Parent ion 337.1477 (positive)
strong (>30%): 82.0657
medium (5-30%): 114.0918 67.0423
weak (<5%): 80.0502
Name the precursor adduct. [M+H]+. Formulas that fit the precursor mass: C11H16N10O3 (-0.8 ppm), C16H18F2N4O2 (+1.9 ppm), C10H20N6O7 (+3.2 ppm), C14H26FN2O2PS (-9.6 ppm); 56 CHNOPSFCl formulas within 10 ppm. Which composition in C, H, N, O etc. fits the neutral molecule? C16H18F2N4O2. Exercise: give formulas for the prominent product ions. 114.0918 C6H12NO+; 82.0657 C5H8N+; 67.0423 C4H5N+. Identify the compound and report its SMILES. COC1CC(C(=O)Nc2cc(-c3cccc(F)c3F)n[nH]2)N(C)C1. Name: (2S,4S)-N-[3-(2,3-difluorophenyl)-1H-pyrazol-5-yl]-4-methoxy-1-methylpyrrolidine-2-carboxamide. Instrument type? Bruker timsTOF Pro 2. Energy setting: 60 eV. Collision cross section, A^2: 179.9.
